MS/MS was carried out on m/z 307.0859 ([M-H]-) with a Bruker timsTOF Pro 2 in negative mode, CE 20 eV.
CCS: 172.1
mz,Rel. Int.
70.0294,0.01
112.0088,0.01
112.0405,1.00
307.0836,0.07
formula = C15H17ClN2O3
fragments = 112.0405 C5H6NO2-
smiles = O=C1CCCC(=O)N1CCNC(=O)c1ccc(Cl)c(C)c1
